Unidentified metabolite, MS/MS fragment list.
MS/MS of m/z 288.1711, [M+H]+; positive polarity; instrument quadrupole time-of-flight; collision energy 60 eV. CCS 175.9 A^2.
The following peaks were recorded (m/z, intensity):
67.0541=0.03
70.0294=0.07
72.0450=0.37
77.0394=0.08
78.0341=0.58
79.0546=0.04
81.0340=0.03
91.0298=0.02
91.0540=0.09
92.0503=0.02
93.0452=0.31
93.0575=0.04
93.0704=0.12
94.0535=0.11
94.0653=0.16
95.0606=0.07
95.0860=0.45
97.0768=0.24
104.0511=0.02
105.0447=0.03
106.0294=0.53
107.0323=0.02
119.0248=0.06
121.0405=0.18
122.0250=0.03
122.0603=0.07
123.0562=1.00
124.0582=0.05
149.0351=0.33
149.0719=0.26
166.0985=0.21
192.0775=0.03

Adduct [M+H]+ -> M = 288.1711 - 1.0073 = 287.1638 Da
formula_candidates=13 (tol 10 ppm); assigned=C16H21N3O2; error=+1.6 ppm; rdbe=8
Diagnostic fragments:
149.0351 C7H5N2O2+, loss of C9H17N
123.0562 C6H7N2O+, loss of C10H15NO
106.0294 C6H4NO+, loss of C10H18N2O
95.0860 C7H11+, loss of C9H11N3O2
93.0452 C5H5N2+, loss of C11H17NO2
78.0341 C5H4N+, loss of C11H18N2O2
72.0450 C3H6NO+, loss of C13H16N2O
All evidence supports C16H21N3O2 with the connectivity CN(C)C(=O)c1ccc(NC(=O)CC2=CCCCC2)nc1.
